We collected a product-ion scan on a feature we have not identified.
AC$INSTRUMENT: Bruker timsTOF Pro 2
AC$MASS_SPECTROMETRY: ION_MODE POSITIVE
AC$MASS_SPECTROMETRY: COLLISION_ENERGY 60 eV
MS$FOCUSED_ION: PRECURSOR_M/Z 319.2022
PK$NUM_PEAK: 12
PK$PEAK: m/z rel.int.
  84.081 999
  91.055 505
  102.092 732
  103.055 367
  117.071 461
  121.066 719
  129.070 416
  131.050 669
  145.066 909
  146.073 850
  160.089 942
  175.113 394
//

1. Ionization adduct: [M+H]+
2. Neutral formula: C18H26N2O3
3. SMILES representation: COc1ccc2c(c1)CCCC2CNC(=O)N(CCO)C1CC1
4. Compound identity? 3-cyclopropyl-3-(2-hydroxyethyl)-1-[(6-methoxy-1,2,3,4-tetrahydronaphthalen-1-yl)methyl]urea
